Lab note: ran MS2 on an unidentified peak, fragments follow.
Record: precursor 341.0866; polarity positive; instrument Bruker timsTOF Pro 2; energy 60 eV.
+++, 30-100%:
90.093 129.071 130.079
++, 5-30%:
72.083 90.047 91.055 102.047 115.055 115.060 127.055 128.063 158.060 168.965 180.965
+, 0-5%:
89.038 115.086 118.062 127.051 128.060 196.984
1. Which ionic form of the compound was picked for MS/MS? [M+H]+
2. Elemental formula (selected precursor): C15H22BrN2O2+
3. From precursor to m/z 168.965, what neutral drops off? C8H16N2O2
4. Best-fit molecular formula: C15H21BrN2O2
5. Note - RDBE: 6
6. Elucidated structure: CC(CO)N(C)C(=O)NCC1(c2cccc(Br)c2)CC1
7. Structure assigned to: 1-{[1-(3-bromophenyl)cyclopropyl]methyl}-3-(1-hydroxypropan-2-yl)-3-methylurea
